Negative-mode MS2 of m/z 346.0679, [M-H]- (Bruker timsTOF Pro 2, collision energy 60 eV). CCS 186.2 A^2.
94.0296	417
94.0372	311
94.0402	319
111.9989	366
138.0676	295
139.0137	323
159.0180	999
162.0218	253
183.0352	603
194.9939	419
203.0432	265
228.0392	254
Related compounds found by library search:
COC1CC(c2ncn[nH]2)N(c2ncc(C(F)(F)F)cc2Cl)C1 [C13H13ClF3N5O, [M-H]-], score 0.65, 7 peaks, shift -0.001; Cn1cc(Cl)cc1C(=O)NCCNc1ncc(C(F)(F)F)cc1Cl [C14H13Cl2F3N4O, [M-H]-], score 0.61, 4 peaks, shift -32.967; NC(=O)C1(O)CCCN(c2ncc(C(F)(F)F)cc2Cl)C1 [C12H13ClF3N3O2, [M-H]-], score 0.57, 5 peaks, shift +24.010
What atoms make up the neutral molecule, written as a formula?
C13H13ClF3N5O
Annotate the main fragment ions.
194.9939 C6H3ClF3N2-, 159.0180 C6H2F3N2-, 94.0402 C4H4N3-
Output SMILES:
COC1CN(c2ncc(C(F)(F)F)cc2Cl)CC1c1c[nH]nn1
